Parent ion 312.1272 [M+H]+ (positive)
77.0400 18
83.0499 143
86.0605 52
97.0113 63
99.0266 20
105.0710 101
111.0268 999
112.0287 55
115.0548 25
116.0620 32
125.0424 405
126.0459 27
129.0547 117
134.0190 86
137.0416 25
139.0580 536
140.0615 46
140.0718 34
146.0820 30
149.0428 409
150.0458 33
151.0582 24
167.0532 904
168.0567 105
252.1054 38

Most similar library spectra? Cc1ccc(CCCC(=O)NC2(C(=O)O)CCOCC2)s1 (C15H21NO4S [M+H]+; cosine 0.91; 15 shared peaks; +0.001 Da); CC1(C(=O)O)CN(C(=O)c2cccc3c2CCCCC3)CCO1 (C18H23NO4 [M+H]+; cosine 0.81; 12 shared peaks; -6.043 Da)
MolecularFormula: C15H21NO4S
MS2 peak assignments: 167.0532 C9H11OS+; 149.0428 C9H9S+; 139.0580 C8H11S+; 134.0190 C8H6S+; 129.0547 C6H9O3+; 125.0424 C7H9S+; 111.0268 C6H7S+; 83.0499 C5H7O+
Precursor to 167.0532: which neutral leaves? C6H11NO3
Identity: 2-{3-[4-(5-methylthiophen-2-yl)butanamido]oxolan-3-yl}acetic acid
Structure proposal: Cc1ccc(CCCC(=O)NC2(CC(=O)O)CCOC2)s1
MS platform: Bruker timsTOF Pro 2
CE: 40 eV
Collision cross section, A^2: 164.4
